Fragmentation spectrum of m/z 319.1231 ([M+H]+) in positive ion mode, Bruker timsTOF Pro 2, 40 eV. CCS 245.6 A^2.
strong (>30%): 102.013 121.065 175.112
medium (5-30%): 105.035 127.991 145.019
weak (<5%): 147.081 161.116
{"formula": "C15H18N4O2S", "groups": "methoxy; urea; benzene ring", "name": "3-[1-(4-methoxyphenyl)cyclopentyl]-1-(1,3,4-thiadiazol-2-yl)urea", "smiles": "COc1ccc(C2(NC(=O)Nc3nncs3)CCCC2)cc1"}
